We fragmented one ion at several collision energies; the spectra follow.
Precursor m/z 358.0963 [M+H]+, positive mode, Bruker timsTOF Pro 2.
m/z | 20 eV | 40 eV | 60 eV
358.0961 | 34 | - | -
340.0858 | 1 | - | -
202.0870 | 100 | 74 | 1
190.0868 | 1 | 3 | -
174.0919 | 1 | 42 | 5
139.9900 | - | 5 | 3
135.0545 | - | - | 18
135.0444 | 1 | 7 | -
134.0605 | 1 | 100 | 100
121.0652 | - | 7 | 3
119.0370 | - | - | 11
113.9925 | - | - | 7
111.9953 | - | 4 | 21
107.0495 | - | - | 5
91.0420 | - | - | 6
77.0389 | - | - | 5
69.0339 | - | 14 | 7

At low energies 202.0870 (C12H12NO2+) dominates the spectrum; 134.0605 (C8H8NO+) does so at high energies.
{"fragments": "202.0870 C12H12NO2+, 174.0919 C11H12NO+, 135.0545 C7H7N2O+, 134.0605 C8H8NO+, 111.9953 C5H3ClN+", "formula": "C18H16ClN3O3", "smiles": "c1(-c2nc(CCNC(=O)c3cc(Cl)ccn3)co2)ccc(OC)cc1", "name": "4-chloro-N-{2-[2-(4-methoxyphenyl)-1,3-oxazol-4-yl]ethyl}pyridine-2-carboxamide"}
